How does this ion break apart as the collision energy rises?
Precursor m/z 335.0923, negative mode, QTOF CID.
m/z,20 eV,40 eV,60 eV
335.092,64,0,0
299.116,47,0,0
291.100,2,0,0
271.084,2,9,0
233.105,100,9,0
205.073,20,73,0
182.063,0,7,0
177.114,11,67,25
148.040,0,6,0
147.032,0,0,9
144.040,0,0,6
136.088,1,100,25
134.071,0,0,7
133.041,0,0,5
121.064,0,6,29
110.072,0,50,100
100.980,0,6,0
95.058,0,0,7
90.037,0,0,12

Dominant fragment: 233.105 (C11H13N4O2-) at low energy, 110.072 (C5H8N3-) at high energy.
Identify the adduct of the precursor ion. [M-H]-. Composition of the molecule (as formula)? C15H17ClN4O3. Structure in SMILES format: Cc1cc(N2CCCC(NC(=O)c3ccc(Cl)o3)C2=O)n(C)n1.
